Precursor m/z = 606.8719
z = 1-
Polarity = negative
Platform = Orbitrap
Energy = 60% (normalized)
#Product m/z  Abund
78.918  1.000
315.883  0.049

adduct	[M+Cl]-
neutral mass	571.9031
precursor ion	C16H8Br2ClF6N6O-
fragments	315.883 C7H4Br2N5-; 78.918 Br-
diagnostic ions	78.918 = bromide
formula	C16H8Br2F6N6O
rdbe	12
class	Azoles / Tetrazoles
groups	urea, benzene ring, trifluoromethyl, aryl bromide
smiles	O=C(Nc1cc(C(F)(F)F)cc(C(F)(F)F)c1)Nc1c(Br)cc(Br)cc1-c1nn[nH]n1
